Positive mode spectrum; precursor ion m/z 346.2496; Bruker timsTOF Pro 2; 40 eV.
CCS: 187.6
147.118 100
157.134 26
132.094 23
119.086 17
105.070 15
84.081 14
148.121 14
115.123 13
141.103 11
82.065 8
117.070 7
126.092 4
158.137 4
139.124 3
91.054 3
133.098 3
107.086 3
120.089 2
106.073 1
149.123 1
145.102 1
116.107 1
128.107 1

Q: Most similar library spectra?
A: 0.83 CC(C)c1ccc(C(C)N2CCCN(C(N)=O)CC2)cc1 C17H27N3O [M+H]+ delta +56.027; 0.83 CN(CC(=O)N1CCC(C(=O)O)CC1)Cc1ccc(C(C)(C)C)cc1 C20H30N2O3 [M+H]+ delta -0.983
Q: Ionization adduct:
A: [M+H]+
Q: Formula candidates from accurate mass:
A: C20H31N3O2 (+2.0 ppm), C18H36NO3P (-2.8 ppm), C17H35N3O2S (-7.7 ppm); 15 CHNOPSFCl formulas within 10 ppm
Q: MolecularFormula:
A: C20H31N3O2
Q: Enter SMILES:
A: CC(=O)N1CCC(CN(C)C(=O)NCc2ccc(C(C)(C)C)cc2)C1
